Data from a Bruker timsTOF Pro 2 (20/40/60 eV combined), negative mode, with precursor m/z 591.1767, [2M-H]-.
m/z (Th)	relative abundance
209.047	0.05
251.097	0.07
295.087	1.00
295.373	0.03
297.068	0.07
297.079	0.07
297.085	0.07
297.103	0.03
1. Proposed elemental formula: C14H17ClN2O3
2. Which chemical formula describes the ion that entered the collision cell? C28H33Cl2N4O6-
3. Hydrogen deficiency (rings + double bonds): 7
